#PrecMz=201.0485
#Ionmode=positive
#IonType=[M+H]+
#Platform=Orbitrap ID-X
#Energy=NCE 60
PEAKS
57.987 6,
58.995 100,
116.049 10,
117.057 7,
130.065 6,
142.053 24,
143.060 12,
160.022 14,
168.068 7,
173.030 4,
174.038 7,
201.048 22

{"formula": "C11H8N2S", "rdbe": "9", "class": "Organoheterocyclic compounds > Indoles and derivatives > Indoles", "groups": "benzene ring, indole, thiazole", "smiles": "c1ccc2c(-c3nccs3)c[nH]c2c1", "name": "Camalexin"}
